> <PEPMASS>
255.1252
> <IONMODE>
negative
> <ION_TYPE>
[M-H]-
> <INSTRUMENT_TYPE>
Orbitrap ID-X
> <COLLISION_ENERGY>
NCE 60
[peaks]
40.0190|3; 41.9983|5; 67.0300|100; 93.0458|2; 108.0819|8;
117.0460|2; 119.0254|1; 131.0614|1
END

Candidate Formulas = C14H16N4O (+0.3 ppm), C6H18ClFN8 (-0.9 ppm), C10H21FO6 (+1.0 ppm), C14H24S2 (+2.1 ppm), C11H17FN4O2 (-4.2 ppm)
Formula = C14H16N4O
Precursor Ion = C14H15N4O-
Fragments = 67.0300 C3H3N2-; 41.9983 CNO-
Diagnostic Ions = 41.9983 = cyanate
Rdbe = 9
Smiles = O=C(Nc1ccncc1)c1ccnn1C1CCCC1
